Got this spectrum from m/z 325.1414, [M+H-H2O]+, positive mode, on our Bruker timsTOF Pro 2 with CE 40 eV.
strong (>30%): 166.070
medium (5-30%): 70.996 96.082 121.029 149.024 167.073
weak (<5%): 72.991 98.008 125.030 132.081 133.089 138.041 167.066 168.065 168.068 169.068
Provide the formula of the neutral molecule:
C16H26N2O2S2
Assign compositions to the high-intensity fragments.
166.070 C9H12NS+; 96.082 C6H10N+
In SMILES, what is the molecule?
CCC(C)(C)NC(=O)CS(=O)Cc1csc(C2CCCC2)n1
